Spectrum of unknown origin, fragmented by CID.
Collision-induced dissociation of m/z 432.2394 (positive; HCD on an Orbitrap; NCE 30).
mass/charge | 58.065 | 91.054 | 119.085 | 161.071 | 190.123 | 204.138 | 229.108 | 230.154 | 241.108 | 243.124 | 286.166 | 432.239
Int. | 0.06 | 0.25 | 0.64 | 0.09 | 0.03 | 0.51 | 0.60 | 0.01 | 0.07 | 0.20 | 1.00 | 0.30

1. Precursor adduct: [M+H]+
2. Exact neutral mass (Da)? 431.2321
3. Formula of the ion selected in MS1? C25H30N5O2+
4. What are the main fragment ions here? 286.166 C15H20N5O+, 229.108 C12H13N4O+, 204.138 C13H18NO+, 119.085 C9H11+, 91.054 C7H7+
5. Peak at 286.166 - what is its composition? C15H20N5O+
6. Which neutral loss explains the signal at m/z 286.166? C10H10O
7. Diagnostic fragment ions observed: 91.054 = benzyl/tropylium
8. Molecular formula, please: C25H29N5O2
9. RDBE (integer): 14
10. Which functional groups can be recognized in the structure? amide, aniline nitrogen, benzene ring, pyridine
11. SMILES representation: CCC(C(=O)N1CCCN(c2ncccc2-c2nc(C3CC3)no2)CC1)c1ccccc1
12. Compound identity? 1-{4-[3-(3-CYCLOPROPYL-1,2,4-OXADIAZOL-5-YL)PYRIDIN-2-YL]-1,4-DIAZEPAN-1-YL}-2-PHENYLBUTAN-1-ONE
